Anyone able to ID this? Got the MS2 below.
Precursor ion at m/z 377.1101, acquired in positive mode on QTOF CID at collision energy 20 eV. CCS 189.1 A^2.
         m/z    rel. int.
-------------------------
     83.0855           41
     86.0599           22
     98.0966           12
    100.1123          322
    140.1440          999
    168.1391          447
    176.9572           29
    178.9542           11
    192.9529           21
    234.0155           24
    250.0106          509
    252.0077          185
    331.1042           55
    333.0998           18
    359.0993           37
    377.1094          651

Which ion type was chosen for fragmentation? [M+H]+
Neutral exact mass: 376.1024
Proposed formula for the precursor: C16H23ClFN2O3S+
Which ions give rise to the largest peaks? 331.1042 C15H21ClFN2OS+, 250.0106 C9H10ClFNO2S+, 168.1391 C10H18NO+, 140.1440 C9H18N+, 100.1123 C6H14N+
Interpret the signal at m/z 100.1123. C6H14N+
Precursor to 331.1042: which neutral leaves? CH2O2
Formula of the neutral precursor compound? C16H22ClFN2O3S
Unsaturation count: 6
Notes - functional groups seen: amide, sulfonamide, benzene ring, aryl fluoride, aryl chloride
Annotated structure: CC(C)(NS(=O)(=O)c1ccc(F)c(Cl)c1)C(=O)NCC1CCCC1
